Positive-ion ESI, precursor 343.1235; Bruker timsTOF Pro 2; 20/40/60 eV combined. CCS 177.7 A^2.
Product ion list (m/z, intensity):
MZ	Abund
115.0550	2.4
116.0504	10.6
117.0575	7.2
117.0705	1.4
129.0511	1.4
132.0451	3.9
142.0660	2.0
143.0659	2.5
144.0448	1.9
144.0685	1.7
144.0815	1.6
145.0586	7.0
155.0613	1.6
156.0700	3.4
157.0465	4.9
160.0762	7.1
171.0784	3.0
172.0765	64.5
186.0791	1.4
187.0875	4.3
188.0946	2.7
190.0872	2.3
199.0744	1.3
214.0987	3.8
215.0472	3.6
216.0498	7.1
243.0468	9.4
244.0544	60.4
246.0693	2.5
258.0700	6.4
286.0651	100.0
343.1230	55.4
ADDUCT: [M+H]+
FORMULA: C17H18N4O2S
SMILES: COc1ccc2c(C)cc3nnc(SCC(=O)NC4CC4)n3c2c1
